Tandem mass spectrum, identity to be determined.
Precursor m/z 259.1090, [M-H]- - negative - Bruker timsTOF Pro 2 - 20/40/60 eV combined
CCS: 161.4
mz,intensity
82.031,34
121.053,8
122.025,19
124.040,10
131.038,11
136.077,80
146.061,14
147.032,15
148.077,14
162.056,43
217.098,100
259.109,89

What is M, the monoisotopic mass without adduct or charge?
260.1161
Precursor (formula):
C14H15N2O3-
Assign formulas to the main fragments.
217.098 C12H13N2O2-, 162.056 C9H8NO2-, 148.077 C9H10NO-, 147.032 C8H5NO2-, 146.061 C9H8NO-, 136.077 C8H10NO-, 122.025 C6H4NO2-, 82.031 C4H4NO-
Interpret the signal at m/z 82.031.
C4H4NO-
Name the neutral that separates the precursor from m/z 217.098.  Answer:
C2H2O
Determine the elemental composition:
C14H16N2O3
How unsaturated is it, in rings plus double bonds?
8
Can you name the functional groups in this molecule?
amide, phenol, benzene ring
Deduced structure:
CCc1ccc(O)c(NC(=O)Cc2cc(C)on2)c1
State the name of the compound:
N-(5-ethyl-2-hydroxyphenyl)-2-(5-methyl-1,2-oxazol-3-yl)acetamide
